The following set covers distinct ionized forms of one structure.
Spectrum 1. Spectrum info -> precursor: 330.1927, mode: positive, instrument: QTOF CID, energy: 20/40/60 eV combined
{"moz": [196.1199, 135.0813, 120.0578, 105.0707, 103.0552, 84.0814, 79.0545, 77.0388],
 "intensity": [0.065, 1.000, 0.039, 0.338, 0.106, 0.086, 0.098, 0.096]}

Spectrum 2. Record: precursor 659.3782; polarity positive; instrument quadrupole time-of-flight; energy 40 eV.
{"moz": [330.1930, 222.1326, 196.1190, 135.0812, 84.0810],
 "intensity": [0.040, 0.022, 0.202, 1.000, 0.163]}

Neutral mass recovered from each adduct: 329.1854 from 330.1927 as [M+H]+; 329.1855 from 659.3782 as [2M+H]+.
- Which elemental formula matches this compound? C17H23N5O2
- What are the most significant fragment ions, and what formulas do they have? from the [M+H]+ precursor, 135.0813 C9H11O+, 105.0707 C8H9+, 103.0552 C8H7+, 79.0545 C6H7+, 77.0388 C6H5+
- Annotation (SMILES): COc1ccccc1C(C)NC(=O)c1cn(C2CCNCC2)nn1
